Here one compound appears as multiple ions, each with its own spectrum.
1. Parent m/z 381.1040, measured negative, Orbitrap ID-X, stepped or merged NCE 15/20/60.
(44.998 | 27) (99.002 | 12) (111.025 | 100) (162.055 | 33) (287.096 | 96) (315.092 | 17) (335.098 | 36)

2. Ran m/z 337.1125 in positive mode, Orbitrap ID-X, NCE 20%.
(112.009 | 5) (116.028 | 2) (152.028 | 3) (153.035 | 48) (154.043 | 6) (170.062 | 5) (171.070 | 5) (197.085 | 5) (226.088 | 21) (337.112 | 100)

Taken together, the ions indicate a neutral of 336.1058 from 381.1040 as [M+HCOO]-; 336.1052 from 337.1125 as [M+H]+.
FORMULA	C15H17FN4O2S
FRAGMENTS	from the [M+HCOO]- precursor, 335.098 C15H16FN4O2S-, 315.092 C15H15N4O2S-, 287.096 C14H15N4OS-, 99.002 C3H3N2S-
SMILES	Cc1nnc(N2CC(NC(=O)C(C)Oc3ccccc3F)C2)s1
